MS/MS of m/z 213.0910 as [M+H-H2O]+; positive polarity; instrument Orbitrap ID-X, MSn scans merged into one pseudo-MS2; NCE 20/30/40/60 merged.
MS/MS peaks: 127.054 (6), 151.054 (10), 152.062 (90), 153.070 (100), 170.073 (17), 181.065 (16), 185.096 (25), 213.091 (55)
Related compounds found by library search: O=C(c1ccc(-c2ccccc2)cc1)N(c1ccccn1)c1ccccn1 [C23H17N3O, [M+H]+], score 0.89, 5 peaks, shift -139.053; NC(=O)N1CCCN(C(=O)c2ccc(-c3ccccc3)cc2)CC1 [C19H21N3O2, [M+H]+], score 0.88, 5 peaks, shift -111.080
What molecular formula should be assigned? C14H14O3
Give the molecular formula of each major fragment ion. 185.096 C13H13O+, 181.065 C13H9O+, 170.073 C12H10O+, 153.070 C12H9+, 152.062 C12H8+, 151.054 C12H7+, 127.054 C10H7+
Which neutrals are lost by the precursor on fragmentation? CO (carbon monoxide) to 185.096, CH4O (methanol) to 181.065
What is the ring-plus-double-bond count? 8
Class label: Phenylpropanoids and polyketides / Kavalactones
Top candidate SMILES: COC1=CC(=O)OC(C=Cc2ccccc2)C1
Which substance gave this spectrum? Kawain
Organism(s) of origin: Piper methysticum, Piper majusculum, Piper peltatum, Piper longum and others
